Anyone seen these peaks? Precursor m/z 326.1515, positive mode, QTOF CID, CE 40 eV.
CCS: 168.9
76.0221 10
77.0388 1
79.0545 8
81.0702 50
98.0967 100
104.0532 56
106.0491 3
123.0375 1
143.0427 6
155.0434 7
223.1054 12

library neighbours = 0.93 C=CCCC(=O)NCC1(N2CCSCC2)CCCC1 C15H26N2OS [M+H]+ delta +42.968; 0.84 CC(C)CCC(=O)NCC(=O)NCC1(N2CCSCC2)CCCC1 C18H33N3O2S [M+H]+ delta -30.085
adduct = [M+H]+
formula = C13H22F3N3OS
rdbe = 3
smiles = O=C(NCC(F)(F)F)NCC1(N2CCSCC2)CCCC1
